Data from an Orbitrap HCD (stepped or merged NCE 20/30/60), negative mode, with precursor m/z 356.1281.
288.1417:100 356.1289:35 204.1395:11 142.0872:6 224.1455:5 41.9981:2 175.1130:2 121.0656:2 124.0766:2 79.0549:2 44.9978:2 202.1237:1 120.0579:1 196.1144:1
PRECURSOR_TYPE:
[M+Cl]-
Formula:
C17H23NO5
Which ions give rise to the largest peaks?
204.1395 C13H18NO-
How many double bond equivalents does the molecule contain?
7
Substructures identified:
amide, methoxy, benzene ring
Give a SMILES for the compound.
COc1cc(C(=O)NC2CCOC(C)(C)C2)cc2c1OCCO2
